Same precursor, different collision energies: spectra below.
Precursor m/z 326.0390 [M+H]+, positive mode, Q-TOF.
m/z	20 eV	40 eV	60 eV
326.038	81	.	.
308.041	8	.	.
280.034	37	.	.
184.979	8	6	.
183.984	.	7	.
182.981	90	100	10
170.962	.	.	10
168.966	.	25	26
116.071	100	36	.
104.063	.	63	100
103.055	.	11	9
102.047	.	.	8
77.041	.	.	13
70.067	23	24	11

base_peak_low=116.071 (C5H10NO2+); base_peak_high=104.063 (C8H8+)
{"formula": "C14H16BrNO3", "name": "1-[3-(2-bromophenyl)propanoyl]pyrrolidine-2-carboxylic acid", "smiles": "O=C(O)C1CCCN1C(=O)CCc1ccccc1Br"}
